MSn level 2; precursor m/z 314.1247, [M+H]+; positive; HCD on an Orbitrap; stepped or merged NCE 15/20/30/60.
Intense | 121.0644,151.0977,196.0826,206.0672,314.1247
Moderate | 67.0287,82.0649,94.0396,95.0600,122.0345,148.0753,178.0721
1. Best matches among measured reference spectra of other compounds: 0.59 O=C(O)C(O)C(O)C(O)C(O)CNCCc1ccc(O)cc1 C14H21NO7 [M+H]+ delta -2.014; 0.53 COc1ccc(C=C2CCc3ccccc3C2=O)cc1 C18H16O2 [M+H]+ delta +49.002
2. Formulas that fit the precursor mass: C15H15N5O3 (-0.2 ppm), C13H17F2N5S (+0.5 ppm), C9H16N9O2P (+3.1 ppm), C14H19NO7 (+4.1 ppm); 19 CHNOPSFCl formulas within 5 ppm
3. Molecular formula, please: C15H15N5O3
4. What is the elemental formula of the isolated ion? C15H16N5O3+
5. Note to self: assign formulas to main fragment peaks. 206.0672 C8H8N5O2+, 178.0721 C7H8N5O+, 121.0644 C8H9O+
6. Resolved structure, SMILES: CCn1nnc2c(=O)n(CC(=O)c3ccc(OC)cc3)cnc21
